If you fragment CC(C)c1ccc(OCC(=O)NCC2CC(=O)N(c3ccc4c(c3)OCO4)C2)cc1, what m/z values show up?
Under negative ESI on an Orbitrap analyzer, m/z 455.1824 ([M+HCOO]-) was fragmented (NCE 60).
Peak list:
strong (>30%): 44.998 [CHO2-]
medium (5-30%): 134.097 [C9H12N-] 135.081 [C9H11O-] 136.040 [C7H6NO2-]
weak (<5%): 107.037 [C6H5NO-] 108.045 [C6H6NO-] 120.045 [C7H6NO-] 134.024 [C7H4NO2-] 202.123 [C13H16NO-] 204.066 [C11H10NO3-] 323.175 [C20H23N2O2-]
